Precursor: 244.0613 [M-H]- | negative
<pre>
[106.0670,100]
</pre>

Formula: C13H11NO4
Precursor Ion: C13H10NO4-
Fragments: 106.0670 C7H8N-
Smiles: c1(C(=O)O)ccc(NC(=O)c2ccoc2)cc1C
Instrument: Bruker timsTOF Pro 2
Collision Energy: 60 eV
Ccs: 153.7
